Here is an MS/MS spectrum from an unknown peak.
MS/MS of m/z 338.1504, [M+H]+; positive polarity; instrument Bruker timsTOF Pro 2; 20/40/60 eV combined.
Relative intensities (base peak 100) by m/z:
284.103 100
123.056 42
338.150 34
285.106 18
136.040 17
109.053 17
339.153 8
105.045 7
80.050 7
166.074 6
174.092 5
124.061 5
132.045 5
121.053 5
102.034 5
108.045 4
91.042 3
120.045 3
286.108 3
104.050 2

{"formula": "C19H19N3O3", "groups": "amide; nitrile; benzene ring; pyridine", "name": "2-(4-cyanophenoxy)-N-{[2-(cyclopropylmethoxy)pyridin-4-yl]methyl}acetamide", "smiles": "N#Cc1ccc(OCC(=O)NCc2ccnc(OCC3CC3)c2)cc1"}
